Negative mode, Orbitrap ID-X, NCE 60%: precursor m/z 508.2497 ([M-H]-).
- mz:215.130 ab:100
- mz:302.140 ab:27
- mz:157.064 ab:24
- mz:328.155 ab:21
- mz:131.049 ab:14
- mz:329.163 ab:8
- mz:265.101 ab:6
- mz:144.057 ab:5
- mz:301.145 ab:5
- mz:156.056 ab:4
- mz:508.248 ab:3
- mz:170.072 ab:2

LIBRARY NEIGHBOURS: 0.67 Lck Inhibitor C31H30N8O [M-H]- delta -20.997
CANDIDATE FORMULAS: C26H35N7O2S (-0.6 ppm), C19H40F4N5O2PS (-1.3 ppm), C21H38F2N5O5P (-1.7 ppm); 102 CHNOPSFCl formulas within 5 ppm
FORMULA: C26H35N7O2S
SMILES: Cc1cnc(Nc2ccc(N3CCN(C)CC3)cc2)nc1Nc1cccc(S(=O)(=O)NC(C)(C)C)c1
